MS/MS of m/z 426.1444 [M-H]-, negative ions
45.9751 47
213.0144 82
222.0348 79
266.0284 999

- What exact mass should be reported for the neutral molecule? 427.1517
- Which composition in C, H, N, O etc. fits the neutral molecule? C18H23F6N3S
- Which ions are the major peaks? 222.0348 C9H5F5N-, 213.0144 C8H3F6-
- Which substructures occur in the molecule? tertiary amine, benzene ring, trifluoromethyl
- Deduced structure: CN(C)C1CCCCC1NC(=S)NCc1cc(C(F)(F)F)cc(C(F)(F)F)c1
- Identify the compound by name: 1-(3,5-Bis(trifluoromethyl)benzyl)-3-((1S,2S)-2-(dimethylamino)cyclohexyl)thiourea
- MS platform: Orbitrap ID-X
- CE: 60% (normalized)
